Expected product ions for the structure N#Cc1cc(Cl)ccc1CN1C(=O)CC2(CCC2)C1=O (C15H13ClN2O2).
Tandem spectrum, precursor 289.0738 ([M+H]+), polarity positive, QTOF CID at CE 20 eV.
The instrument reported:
peak_mz <- c(167.038, 261.080, 150.011, 289.075, 193.017, 95.050)
int <- c(1.000, 0.574, 0.323, 0.234, 0.190, 0.076)
CCS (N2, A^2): 162.5
